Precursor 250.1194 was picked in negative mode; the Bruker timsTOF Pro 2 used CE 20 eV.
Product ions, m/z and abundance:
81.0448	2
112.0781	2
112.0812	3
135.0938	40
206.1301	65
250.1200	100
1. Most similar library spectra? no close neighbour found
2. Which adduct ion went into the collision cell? [M-H]-
3. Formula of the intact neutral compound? C12H17N3O3
4. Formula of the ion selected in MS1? C12H16N3O3-
5. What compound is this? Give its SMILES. CCN1C(=O)CCC(C(=O)O)C1c1cnn(C)c1
6. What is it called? 1-ethyl-2-(1-methyl-1H-pyrazol-4-yl)-6-oxopiperidine-3-carboxylic acid
